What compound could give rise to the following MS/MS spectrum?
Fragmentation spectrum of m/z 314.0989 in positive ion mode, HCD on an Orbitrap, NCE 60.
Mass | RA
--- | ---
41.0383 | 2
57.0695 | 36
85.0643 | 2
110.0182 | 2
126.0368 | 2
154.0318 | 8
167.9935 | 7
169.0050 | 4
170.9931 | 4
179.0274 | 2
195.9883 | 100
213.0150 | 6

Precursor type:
[M+H]+
Looking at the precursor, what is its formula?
C13H20N3O2S2+
Which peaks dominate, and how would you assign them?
213.0150 C8H9N2OS2+, 195.9883 C8H6NOS2+, 167.9935 C7H6NS2+, 154.0318 C7H8NOS+, 57.0695 C4H9+
Annotation, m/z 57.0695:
C4H9+
How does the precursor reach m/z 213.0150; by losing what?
C5H11NO
Molecular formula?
C13H19N3O2S2
What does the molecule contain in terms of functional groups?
amide; aniline nitrogen; thiophene
Translate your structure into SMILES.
Cc1sc(NC(=S)NC(=O)CC(C)C)c(C(N)=O)c1C
Name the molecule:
4,5-dimethyl-2-{[(3-methylbutanoyl)carbamothioyl]amino}thiophene-3-carboxamide
